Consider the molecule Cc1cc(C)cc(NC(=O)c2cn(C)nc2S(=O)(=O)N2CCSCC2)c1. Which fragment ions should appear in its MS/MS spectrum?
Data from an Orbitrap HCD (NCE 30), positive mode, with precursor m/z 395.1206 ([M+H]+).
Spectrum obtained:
S >30%:
101.0290	274.0316
M 5-30%:
116.0161	141.0114	228.1131	292.0754
W <5%:
100.0212	136.0753
